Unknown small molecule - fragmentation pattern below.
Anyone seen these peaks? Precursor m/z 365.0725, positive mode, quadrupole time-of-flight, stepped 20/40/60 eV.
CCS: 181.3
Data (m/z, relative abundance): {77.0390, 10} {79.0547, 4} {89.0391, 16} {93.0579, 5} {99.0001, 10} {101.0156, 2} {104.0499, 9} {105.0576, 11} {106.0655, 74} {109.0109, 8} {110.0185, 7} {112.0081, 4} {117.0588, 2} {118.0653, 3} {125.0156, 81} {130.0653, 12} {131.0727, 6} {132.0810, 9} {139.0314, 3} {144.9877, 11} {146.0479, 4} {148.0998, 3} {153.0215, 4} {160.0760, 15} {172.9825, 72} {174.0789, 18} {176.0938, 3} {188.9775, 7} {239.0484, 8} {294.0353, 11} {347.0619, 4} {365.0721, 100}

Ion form [M+H]+; neutral M computed as 365.0725 - 1.0073 = 364.0652.
Of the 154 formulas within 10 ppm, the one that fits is C17H17ClN2O3S (+1.1 ppm, RDBE 10).
Key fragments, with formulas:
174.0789 C10H10N2O+, loss of C7H8ClO2S
172.9825 C7H6ClOS+, loss of C10H12N2O2
125.0156 C7H6Cl+, loss of C10H12N2O3S; chlorobenzyl
106.0655 C7H8N+, loss of C10H10ClNO3S
89.0391 C7H5+, loss of C10H13ClN2O3S
For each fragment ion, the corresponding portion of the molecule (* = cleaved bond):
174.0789 *NC1CCN(c2ccccc2)C1=O
125.0156 *c1cccc(C)c1Cl
106.0655 *CN(*)c1ccccc1
89.0391 *c1cccc(C)c1*
Hence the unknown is Cc1cccc(S(=O)(=O)NC2CCN(c3ccccc3)C2=O)c1Cl, corresponding to C17H17ClN2O3S.
